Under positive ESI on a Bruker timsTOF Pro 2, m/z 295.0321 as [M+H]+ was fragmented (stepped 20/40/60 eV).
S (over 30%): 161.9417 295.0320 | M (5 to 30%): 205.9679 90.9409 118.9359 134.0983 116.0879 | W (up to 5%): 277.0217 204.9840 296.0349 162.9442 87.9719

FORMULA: C10H12ClFN2O3S
SMILES: O=C(c1snc(O)c1Cl)N1CCOC(CCF)C1
